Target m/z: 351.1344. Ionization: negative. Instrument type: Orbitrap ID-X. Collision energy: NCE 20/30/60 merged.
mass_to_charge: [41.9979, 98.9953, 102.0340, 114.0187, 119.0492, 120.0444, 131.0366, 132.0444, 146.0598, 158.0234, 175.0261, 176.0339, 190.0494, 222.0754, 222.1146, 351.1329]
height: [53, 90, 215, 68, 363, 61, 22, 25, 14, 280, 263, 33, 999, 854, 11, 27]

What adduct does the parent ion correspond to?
[M-H]-
Possible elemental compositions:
C20H20N2O4 (-1.8 ppm), C12H22ClFN6O3 (-2.6 ppm), C13H25F4O4P (-2.8 ppm), C19H23F2O2P (+3.7 ppm); 37 CHNOPSFCl formulas within 5 ppm
Formula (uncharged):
C20H20N2O4
Identify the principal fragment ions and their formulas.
222.0754 C11H12NO4-; 190.0494 C10H8NO3-; 119.0492 C8H7O-
Assigned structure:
c1ccc(OC)c(C(=O)NC(Cc2c[nH]c3ccccc23)C(=O)OC)c1
